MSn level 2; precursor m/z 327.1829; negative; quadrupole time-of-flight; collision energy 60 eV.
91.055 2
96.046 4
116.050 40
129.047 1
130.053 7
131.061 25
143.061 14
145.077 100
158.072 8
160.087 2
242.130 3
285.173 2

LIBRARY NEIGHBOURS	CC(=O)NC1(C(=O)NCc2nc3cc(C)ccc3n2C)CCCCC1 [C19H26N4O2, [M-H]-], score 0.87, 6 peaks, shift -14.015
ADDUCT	[M-H]-
NEUTRAL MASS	328.1899
CANDIDATE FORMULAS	C18H24N4O2 (+0.8 ppm), C14H29FO7 (+1.4 ppm), C13H27F3N4S (-2.1 ppm); 30 CHNOPSFCl formulas within 10 ppm
FORMULA	C18H24N4O2
FRAGMENTS	145.077 C9H9N2-, 131.061 C8H7N2-, 116.050 C8H6N-
SMILES	CC(=O)N1CCC(C)(C(=O)NCc2nc3cccc(C)c3n2C)C1
